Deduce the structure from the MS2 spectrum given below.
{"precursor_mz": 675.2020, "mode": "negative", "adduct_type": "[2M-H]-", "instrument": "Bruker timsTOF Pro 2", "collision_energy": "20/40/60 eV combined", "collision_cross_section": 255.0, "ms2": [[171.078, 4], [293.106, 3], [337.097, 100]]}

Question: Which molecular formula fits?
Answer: C16H19ClN2O4
Question: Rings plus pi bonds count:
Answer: 8
Question: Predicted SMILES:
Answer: O=C(NCc1cc(Cl)cc2c1OCC2)C1CCC(C(=O)O)NC1
